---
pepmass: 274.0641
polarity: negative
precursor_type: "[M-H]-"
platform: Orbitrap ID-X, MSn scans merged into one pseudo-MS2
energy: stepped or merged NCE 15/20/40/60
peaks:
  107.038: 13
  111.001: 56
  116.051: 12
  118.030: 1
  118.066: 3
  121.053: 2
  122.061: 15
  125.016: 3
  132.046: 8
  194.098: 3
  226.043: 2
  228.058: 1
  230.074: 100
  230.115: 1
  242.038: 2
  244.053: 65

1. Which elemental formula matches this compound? C15H14ClNO2
2. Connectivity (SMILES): Cc1ccccc1NC(C(=O)O)c1ccc(Cl)cc1
